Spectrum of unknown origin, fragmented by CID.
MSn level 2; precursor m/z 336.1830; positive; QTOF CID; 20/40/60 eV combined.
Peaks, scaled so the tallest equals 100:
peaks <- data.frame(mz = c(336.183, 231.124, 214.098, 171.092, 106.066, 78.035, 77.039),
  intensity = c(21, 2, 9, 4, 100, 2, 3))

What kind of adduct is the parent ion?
[M+H]+
Candidate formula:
C19H21N5O
Functional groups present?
urea, benzene ring, pyridine, pyrazole
Can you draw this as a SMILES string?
n1cccn1-c1ccc(CCNC(=O)NCCc2ccncc2)cc1
